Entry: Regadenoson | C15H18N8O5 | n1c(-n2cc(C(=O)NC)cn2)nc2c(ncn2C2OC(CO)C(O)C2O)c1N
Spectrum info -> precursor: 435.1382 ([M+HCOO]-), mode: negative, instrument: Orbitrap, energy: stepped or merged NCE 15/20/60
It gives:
m/z 389.131 : 999 C15H17N8O5- | 257.089 : 764 | 132.031 : 564 C5H2N5- | 200.068 : 158 | 173.058 : 101 | 199.037 : 83 | 133.015 : 69 | 230.079 : 59 | 149.058 : 55 | 44.998 : 44 | 107.036 : 28 | 226.047 : 22 | 66.010 : 22.
